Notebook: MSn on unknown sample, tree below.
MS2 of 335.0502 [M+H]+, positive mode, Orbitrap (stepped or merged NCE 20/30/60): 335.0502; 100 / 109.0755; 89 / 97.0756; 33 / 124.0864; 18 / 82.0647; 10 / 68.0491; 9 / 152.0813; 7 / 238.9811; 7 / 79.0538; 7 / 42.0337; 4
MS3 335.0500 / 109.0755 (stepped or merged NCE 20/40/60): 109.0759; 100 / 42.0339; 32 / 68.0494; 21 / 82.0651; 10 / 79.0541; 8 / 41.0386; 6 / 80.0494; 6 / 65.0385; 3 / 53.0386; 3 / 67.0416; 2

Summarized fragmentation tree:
C14H16BrN4O+, minus C8H7BrN2O gives C6H9N2+
{"formula": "C14H15BrN4O", "smiles": "Cc1cc(C)n(CC(=O)NN=Cc2cccc(Br)c2)n1", "name": "N'-(3-bromobenzylidene)-2-(3,5-dimethyl-1H-pyrazol-1-yl)acetohydrazide"}
